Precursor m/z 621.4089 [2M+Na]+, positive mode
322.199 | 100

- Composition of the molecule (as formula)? C16H29NO4
- What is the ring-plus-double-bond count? 3
- Instrument: Bruker timsTOF Pro 2
- Collision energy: 20 eV
- Collision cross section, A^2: 247.3
